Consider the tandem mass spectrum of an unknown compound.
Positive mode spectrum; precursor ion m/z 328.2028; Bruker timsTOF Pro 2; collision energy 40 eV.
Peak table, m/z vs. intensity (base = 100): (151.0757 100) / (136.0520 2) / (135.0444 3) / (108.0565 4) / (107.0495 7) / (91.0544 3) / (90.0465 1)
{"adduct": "[M+H]+", "formula": "C19H25N3O2", "groups": "methoxy; secondary amine; benzene ring; pyridine; piperidine", "smiles": "COc1ccc(CNC2CCN(c3ccccn3)CC2)cc1OC"}
